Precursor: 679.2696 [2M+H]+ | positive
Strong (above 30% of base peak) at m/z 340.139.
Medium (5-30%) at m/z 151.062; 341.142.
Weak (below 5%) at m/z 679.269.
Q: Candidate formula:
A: C15H16F3N5O
Q: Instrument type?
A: Bruker timsTOF Pro 2
Q: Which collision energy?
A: 20/40/60 eV combined
Q: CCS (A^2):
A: 251.4
